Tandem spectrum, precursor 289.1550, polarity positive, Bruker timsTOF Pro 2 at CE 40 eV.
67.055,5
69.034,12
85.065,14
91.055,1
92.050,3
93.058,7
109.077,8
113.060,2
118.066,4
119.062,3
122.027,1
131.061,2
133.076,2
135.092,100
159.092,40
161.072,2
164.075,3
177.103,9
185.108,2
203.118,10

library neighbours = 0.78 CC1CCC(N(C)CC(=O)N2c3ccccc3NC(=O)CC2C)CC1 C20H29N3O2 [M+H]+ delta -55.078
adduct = [M+H]+
neutral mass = 288.1474
formula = C16H20N2O3
fragments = 203.118 C12H15N2O+, 159.092 C10H11N2+, 135.092 C8H11N2+, 85.065 C5H9O+, 69.034 C4H5O+
groups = amide, lactam, benzene ring
smiles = CC1CC(=O)Nc2ccccc2N1C(=O)C1CCCOC1
